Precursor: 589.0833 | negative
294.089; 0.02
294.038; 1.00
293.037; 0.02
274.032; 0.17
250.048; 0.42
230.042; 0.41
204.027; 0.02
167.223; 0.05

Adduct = [2M-H]-
Formula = C14H8F3NO3
Smiles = c1ccc(C(=O)Nc2cc(F)c(F)cc2F)cc1C(=O)O
Instrument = Bruker timsTOF Pro 2
Collision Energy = 20/40/60 eV combined
Ccs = 240.2
